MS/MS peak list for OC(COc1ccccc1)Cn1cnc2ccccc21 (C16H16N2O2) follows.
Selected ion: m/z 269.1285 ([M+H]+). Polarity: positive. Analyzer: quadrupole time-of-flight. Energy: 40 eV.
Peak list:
132.069 999
119.061 914
131.061 727
159.092 356
77.039 255
105.070 151
79.054 91
107.050 91
175.087 69
95.049 53
92.050 47
118.052 38
103.055 34
94.042 33
269.130 30
Ion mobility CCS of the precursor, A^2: 162.4
